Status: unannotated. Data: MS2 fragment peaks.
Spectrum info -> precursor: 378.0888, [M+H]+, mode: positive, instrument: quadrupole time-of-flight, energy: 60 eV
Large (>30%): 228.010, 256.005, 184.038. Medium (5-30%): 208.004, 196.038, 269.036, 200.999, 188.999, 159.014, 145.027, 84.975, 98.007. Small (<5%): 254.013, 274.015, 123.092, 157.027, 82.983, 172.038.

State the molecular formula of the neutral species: C18H14F3N3OS. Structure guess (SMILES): Cc1cccc(N(C)C(=O)c2csc(-c3cccc(C(F)(F)F)c3)n2)n1. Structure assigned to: N-methyl-N-(6-methylpyridin-2-yl)-2-[3-(trifluoromethyl)phenyl]-1,3-thiazole-4-carboxamide.
